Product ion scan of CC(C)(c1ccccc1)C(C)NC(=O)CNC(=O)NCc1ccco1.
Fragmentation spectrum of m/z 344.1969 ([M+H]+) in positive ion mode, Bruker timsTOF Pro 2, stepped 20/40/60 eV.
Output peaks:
(75.0554 12) <C2H7N2O+> / (81.0336 28) <C5H5O+> / (91.0547 58) / (101.0349 3) <C3H5N2O2+> / (105.0704 51) <C8H9+> / (147.1174 21) <C11H15+> / (164.1443 6) <C11H18N+> / (181.0608 3) <C8H9N2O3+> / (221.1655 100) <C13H21N2O+> / (247.1439 5) <C14H19N2O2+> / (301.1911 2)
